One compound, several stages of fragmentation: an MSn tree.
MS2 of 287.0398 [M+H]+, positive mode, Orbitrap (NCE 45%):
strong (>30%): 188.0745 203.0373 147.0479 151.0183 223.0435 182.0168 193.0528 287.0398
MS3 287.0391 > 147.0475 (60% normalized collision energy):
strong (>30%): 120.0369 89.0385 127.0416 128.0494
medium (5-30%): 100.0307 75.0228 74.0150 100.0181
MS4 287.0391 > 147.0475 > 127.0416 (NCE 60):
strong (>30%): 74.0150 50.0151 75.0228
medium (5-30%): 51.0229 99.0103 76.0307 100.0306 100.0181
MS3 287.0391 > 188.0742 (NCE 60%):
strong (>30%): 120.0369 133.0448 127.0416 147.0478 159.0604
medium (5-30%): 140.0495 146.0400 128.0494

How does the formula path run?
C12H10ClF2N2O2+ -(CHClFO2)-> C11H9FN2+
Based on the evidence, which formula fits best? C12H9ClF2N2O2
Structure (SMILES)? Cc1nn(-c2ccccc2Cl)c(C(F)F)c1C(=O)O
Putative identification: 1-(2-chlorophenyl)-5-(difluoromethyl)-3-methyl-1H-pyrazole-4-carboxylic acid
